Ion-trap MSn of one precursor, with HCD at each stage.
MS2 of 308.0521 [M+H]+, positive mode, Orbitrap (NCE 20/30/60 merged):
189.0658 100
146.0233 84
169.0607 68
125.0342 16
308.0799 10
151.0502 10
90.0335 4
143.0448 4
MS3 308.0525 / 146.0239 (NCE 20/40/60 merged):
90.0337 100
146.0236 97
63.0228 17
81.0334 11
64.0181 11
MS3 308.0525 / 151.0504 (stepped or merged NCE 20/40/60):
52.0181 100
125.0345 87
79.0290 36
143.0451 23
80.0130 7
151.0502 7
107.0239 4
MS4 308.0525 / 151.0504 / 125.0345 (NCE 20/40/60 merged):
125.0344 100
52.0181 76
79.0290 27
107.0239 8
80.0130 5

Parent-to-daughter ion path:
C13H14N3O2S2+, minus C5H10N2S2 gives C8H4NO2+
Identify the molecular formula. C13H13N3O2S2. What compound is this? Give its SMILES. O=c1[nH]c2ccccc2c(=O)n1CCSC1=NCCS1.
